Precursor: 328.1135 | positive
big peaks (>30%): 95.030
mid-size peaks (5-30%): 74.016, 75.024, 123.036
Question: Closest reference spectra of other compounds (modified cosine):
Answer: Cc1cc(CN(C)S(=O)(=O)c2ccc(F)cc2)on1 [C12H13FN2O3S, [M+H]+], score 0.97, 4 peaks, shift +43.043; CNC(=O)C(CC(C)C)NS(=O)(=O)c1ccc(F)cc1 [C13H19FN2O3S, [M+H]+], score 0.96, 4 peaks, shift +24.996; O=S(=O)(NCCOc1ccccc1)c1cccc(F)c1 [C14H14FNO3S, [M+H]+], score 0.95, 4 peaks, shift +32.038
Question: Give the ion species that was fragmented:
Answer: [M+H]+
Question: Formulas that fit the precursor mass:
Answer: C14H18FN3O3S (+2.9 ppm), C12H15F2N7S (-4.7 ppm), C14H21ClF3NS (+8.2 ppm); 57 CHNOPSFCl formulas within 10 ppm
Question: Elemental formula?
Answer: C14H18FN3O3S
Question: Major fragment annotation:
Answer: 95.030 C6H4F+
Question: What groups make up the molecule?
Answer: sulfonamide, benzene ring, aryl fluoride
Question: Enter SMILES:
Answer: S(=O)(=O)(c1ccc(F)cc1)N(C)Cc1noc(C(C)(C)C)n1
Question: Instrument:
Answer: Bruker timsTOF Pro 2
Question: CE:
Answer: 60 eV
Question: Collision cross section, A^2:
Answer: 172.0
